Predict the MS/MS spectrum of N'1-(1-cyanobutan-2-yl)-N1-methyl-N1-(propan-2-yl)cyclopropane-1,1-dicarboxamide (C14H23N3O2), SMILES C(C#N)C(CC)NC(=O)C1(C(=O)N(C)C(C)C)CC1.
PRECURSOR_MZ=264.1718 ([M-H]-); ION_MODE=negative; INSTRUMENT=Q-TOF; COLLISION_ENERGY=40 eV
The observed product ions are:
mz_values = [95.0380, 96.0455, 98.0613, 122.0241, 122.0964, 123.0326, 138.0920, 140.1064, 150.0577, 223.1462]
intensity_values = [22, 5, 100, 4, 5, 12, 12, 6, 4, 3]
